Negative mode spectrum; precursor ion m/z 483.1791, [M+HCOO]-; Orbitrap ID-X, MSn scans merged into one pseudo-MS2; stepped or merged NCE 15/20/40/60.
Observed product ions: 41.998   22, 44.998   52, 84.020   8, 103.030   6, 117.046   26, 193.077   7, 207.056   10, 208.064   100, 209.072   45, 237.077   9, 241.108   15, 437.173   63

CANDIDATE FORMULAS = C25H22N6O2 (+1.1 ppm), C17H32ClFN6S2 (+1.5 ppm), C13H31FN4O9S (+3.0 ppm), C20H36FO3PS2 (-4.2 ppm); 96 CHNOPSFCl formulas within 5 ppm
FORMULA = C25H22N6O2
FRAGMENTS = 437.173 C25H21N6O2-; 237.077 C13H9N4O-; 41.998 CNO-
SMILES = n1nn(-c2ccccc2OC)c(-c2ccccn2)c1C(=O)NCCc1c[nH]c2ccccc12
